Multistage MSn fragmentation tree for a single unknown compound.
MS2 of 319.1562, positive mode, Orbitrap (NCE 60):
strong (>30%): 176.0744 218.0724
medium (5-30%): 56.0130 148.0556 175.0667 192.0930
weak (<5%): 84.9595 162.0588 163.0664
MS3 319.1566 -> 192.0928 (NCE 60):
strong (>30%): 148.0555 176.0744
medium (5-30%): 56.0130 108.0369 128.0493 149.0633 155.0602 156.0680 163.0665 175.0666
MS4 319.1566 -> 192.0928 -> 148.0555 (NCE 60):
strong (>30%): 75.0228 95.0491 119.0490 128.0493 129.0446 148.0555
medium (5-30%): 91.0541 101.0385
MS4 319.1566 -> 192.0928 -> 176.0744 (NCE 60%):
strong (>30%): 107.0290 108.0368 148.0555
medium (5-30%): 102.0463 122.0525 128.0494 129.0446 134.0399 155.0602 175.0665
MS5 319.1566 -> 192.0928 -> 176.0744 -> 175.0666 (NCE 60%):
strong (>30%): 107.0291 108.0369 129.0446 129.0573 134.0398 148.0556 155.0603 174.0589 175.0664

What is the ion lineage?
C16H20FN4O2+ -(C6H9NO2)-> C10H11FN3+ -(CH4N2)-> C9H7FN+
C16H20FN4O2+ -(C6H9NO2)-> C10H11FN3+ -(H2N)-> C10H9FN2+ -(H)-> C10H8FN2+
1. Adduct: [M+H]+
2. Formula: C16H19FN4O2
3. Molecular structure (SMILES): C(NC(=O)NC1(C)CCOC1)c1ccc(-n2ccnc2)c(F)c1
